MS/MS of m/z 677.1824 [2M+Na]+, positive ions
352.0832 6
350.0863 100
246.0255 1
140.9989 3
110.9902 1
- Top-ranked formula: C15H21NO3S2
- Give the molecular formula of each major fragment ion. 350.0863 C15H21NNaO3S2+
- Record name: N-cyclohexyl-N-(1,1-dioxo-1lambda6-thiolan-3-yl)thiophene-3-carboxamide
- Structural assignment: O=C(c1ccsc1)N(C1CCCCC1)C1CCS(=O)(=O)C1
- Instrument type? Bruker timsTOF Pro 2
- Which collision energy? 60 eV
- Collision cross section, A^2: 253.9
